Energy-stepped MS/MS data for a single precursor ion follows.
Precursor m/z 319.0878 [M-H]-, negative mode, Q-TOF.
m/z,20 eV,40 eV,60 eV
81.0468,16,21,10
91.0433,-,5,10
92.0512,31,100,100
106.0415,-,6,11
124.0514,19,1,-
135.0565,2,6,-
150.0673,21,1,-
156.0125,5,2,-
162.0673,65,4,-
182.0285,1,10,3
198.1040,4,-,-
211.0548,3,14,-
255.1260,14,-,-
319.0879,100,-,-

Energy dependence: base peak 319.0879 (C14H15N4O3S-) at low CE -> 92.0512 (C6H6N-) at high CE.
Peak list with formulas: 211.0548 C9H11N2O2S-, 162.0673 C8H8N3O-, 150.0673 C7H8N3O-, 124.0514 C5H6N3O-, 106.0415 C5H4N3-, 92.0512 C6H6N-, 81.0468 C4H5N2-. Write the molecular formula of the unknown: C14H16N4O3S. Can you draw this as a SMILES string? c1(C(=O)N2CC(S(=O)(=O)Nc3ccccc3)C2)cc(C)n[nH]1.
